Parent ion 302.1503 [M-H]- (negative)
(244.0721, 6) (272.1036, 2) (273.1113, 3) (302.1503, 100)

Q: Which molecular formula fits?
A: C16H21N3O3
Q: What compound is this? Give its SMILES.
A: CCOc1ccc(CNc2nc(=O)cc(C)[nH]2)cc1OCC
Q: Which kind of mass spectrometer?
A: Orbitrap ID-X
Q: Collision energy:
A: NCE 20
